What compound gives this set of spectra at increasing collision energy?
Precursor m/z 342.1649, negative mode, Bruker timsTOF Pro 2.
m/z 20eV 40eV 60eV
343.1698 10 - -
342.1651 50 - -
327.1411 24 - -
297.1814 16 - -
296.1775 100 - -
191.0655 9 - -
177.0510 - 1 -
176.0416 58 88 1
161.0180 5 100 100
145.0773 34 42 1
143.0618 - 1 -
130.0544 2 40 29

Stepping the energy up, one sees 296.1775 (C18H22N3O-) lose its lead to 161.0180 (C8H5N2S-).
Question: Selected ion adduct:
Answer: [M-H]-
Question: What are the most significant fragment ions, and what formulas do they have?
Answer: 327.1411 C18H21N3OS-; 296.1775 C18H22N3O-; 176.0416 C9H8N2S-; 161.0180 C8H5N2S-; 145.0773 C9H9N2-; 130.0544 C8H6N2-
Question: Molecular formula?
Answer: C19H25N3OS
Question: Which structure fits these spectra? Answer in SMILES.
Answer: CSCc1nc2ccccc2n1CC(=O)NCCC1=CCCCC1
